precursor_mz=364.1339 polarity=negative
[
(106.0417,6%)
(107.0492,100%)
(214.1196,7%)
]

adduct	[M+HCOO]-
candidate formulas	C16H21N3O2S (+0.8 ppm), C15H23ClFNO3 (+2.0 ppm), C13H23Cl2N5 (+8.3 ppm), C14H20F3N3S (+8.4 ppm); 42 CHNOPSFCl formulas within 10 ppm
formula	C16H21N3O2S
fragments	107.0492 C7H7O-
groups	urea, benzene ring, thiazole
smiles	Cc1nc(C(C)NC(=O)NCCOc2ccccc2C)cs1
instrument	Bruker timsTOF Pro 2
collision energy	20/40/60 eV combined
ccs	196.8
